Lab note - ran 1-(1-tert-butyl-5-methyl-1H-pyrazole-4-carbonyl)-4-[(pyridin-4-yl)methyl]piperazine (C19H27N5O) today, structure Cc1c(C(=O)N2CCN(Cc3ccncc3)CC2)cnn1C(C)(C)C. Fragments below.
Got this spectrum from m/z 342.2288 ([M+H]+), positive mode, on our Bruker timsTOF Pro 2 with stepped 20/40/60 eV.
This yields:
mz,intensity,formula
109.0400,100,C5H5N2O+
165.1027,32,C9H13N2O+
286.1666,22,C15H20N5O+
178.1343,19,C10H16N3+
80.0496,10,C5H6N+
342.2291,8,C19H28N5O+
99.0919,2,C5H11N2+
Ion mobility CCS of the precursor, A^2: 201.5
